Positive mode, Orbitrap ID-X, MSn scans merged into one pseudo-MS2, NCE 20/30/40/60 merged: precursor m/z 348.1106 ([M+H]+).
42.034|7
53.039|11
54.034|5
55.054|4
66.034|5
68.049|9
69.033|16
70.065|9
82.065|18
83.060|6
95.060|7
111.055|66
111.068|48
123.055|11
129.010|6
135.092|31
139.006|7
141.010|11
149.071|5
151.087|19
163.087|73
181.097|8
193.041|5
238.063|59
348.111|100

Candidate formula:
C17H18ClN3O3
Compound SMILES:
Cc1ccc(=O)n(CC2CN(C(=O)COc3cccc(Cl)c3)C2)n1
